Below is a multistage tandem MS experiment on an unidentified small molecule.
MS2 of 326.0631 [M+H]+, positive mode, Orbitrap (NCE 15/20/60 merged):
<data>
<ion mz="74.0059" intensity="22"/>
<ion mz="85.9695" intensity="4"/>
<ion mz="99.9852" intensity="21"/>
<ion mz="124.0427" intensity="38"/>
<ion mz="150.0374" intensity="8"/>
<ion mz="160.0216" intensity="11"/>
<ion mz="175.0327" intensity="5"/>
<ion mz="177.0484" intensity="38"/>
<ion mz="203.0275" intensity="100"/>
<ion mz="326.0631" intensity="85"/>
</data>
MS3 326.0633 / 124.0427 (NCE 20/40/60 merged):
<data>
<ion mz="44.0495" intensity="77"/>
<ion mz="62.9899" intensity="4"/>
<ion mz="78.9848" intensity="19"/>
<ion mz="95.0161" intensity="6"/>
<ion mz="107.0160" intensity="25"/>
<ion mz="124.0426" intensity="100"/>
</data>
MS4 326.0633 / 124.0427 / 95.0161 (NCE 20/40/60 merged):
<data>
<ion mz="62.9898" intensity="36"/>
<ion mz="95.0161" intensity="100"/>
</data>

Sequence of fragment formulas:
C13H16N3O3S2+, minus C10H6N2OS gives C3H10NO2S+, minus CH3N gives C2H7O2S+
1. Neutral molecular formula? C13H15N3O3S2
2. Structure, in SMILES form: CS(=O)(=O)CCNC(=O)Nc1cc(-c2ccccc2)ns1
